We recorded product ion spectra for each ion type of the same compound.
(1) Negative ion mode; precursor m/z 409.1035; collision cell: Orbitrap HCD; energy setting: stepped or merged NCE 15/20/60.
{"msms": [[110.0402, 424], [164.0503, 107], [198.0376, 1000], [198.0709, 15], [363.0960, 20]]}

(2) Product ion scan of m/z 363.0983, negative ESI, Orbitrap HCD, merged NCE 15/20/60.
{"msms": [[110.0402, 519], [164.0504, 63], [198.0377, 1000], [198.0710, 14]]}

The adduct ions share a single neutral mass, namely 364.1053 from 409.1035 as [M+HCOO]-, 364.1056 from 363.0983 as [M-H]-.
FORMULA: C18H18F2N2O2S
SMILES: O=C(CCSCCC(=O)Nc1cccc(F)c1)Nc1cccc(F)c1
